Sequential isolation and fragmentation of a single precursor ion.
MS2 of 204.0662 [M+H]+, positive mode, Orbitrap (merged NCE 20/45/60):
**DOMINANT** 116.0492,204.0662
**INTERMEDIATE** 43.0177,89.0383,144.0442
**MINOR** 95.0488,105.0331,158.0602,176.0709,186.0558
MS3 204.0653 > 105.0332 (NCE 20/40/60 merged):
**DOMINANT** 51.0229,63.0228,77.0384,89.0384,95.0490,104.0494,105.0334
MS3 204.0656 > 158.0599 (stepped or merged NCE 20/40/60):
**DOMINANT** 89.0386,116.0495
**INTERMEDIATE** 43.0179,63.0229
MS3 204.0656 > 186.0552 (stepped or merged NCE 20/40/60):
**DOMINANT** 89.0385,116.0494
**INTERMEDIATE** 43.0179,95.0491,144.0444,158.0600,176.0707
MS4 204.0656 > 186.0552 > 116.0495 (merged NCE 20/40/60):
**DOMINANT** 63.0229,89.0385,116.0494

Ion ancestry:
C11H10NO3+ -(CH2O2)-> C10H8NO+
C11H10NO3+ -(H2O)-> C11H8NO2+ -(C3H2O2)-> C8H6N+
FORMULA: C11H9NO3
SMILES: Cc1oc(-c2ccccc2)nc1C(=O)O
